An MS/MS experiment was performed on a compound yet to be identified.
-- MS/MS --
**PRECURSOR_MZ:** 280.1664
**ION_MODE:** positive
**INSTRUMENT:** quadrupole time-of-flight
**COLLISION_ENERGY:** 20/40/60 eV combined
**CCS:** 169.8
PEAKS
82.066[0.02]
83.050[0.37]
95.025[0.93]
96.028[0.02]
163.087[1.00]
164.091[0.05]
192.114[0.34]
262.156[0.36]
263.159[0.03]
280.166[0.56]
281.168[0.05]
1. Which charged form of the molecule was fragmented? [M+H]+
2. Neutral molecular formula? C14H21N3O3
3. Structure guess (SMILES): O=C(NCC1(O)CCOC1)c1ccn(C2CCCC2)n1
